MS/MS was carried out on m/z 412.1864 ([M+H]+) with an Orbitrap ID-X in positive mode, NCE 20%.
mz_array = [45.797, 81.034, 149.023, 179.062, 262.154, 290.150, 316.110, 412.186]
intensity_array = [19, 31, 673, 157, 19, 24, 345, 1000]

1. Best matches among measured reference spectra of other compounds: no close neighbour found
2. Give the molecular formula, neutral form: C22H25N3O5
3. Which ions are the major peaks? 149.023 C8H5O3+, 81.034 C5H5O+
4. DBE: 12
5. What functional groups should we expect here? amide, benzene ring, piperidine, pyrrolidine
6. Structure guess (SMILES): Cc1oc(C2CCN(C(=O)c3ccc4c(c3)OCO4)CC2)nc1C(=O)N1CCCC1
7. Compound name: 1-(2H-1,3-BENZODIOXOLE-5-CARBONYL)-4-[5-METHYL-4-(PYRROLIDINE-1-CARBONYL)-1,3-OXAZOL-2-YL]PIPERIDINE
